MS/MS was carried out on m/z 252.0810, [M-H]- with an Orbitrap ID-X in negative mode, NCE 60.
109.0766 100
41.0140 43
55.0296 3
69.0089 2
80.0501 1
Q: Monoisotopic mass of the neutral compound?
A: 253.0885
Q: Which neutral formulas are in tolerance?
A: C11H15N3O2S (-0.9 ppm), C9H17FNO4P (+1.4 ppm), C6H16ClN7S (+2.5 ppm); 8 CHNOPSFCl formulas within 5 ppm
Q: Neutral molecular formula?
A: C11H15N3O2S
Q: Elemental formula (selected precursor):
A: C11H14N3O2S-
Q: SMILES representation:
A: O=C(O)C1CCCN(c2nc(C3CC3)ns2)C1
